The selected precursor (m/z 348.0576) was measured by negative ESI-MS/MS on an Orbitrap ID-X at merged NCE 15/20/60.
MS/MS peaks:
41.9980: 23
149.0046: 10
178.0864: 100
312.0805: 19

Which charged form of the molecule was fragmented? [M-H]-
Elemental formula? C16H16ClN3O2S
SMILES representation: c1(Cl)ncccc1NC(=S)NC(=O)c1ccc(OCCC)cc1
Can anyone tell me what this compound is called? N-[(2-chloropyridin-3-yl)carbamothioyl]-4-propoxybenzamide
